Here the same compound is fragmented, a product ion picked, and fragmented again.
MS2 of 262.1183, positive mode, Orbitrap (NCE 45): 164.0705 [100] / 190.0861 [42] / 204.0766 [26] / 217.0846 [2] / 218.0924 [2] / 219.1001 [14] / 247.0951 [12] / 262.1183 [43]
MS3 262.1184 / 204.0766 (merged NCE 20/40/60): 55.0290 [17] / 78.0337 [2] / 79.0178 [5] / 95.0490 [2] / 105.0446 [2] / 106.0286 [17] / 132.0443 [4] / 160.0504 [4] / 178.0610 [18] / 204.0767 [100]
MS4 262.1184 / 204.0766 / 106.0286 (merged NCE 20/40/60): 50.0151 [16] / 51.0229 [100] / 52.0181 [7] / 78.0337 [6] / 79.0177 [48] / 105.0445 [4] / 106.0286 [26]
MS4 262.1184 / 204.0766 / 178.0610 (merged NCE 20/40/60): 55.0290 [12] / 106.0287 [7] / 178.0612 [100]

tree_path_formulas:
C13H16N3O3+, minus C3H6O gives C10H10N3O2+, minus C2H2 gives C8H8N3O2+
Question: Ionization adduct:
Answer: [M+H]+
Question: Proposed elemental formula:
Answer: C13H15N3O3
Question: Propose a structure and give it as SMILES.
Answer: COc1cc(OC)cc(-c2nnc3n2CCOC3)c1
